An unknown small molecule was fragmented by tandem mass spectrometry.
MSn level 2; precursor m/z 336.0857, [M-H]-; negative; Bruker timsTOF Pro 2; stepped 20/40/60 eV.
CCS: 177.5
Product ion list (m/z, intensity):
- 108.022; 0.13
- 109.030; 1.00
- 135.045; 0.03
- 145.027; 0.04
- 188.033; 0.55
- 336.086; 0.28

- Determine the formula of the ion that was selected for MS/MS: C17H13F3NO3-
- What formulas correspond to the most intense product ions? 188.033 C8H5F3NO-, 145.027 C7H4F3-, 109.030 C6H5O2-, 108.022 C6H4O2-
- Calculated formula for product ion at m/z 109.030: C6H5O2-
- What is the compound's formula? C17H14F3NO3
- Structure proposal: C1(CNC(=O)c2ccc(C(F)(F)F)cc2)COc2ccccc2O1
- Any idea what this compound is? N-[(2,3-dihydro-1,4-benzodioxin-2-yl)methyl]-4-(trifluoromethyl)benzamide
